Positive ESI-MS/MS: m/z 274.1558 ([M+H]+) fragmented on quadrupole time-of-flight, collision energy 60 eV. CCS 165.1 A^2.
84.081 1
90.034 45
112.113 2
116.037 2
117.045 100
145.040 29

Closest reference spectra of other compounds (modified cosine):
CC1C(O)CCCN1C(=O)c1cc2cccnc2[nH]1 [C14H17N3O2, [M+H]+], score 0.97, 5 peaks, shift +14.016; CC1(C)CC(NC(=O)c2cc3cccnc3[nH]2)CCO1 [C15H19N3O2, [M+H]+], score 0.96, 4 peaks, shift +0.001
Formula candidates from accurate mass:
C12H20FN3O3 (-1.3 ppm), C15H19N3O2 (+2.9 ppm), C12H23N3O2S (-9.4 ppm); 13 CHNOPSFCl formulas within 10 ppm
Neutral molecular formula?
C15H19N3O2
Product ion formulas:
145.040 C8H5N2O+, 117.045 C7H5N2+
What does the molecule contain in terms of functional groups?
amide; alcohol; pyridine; piperidine
Structure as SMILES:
CCC1(O)CCCN(C(=O)c2cc3cccnc3[nH]2)C1
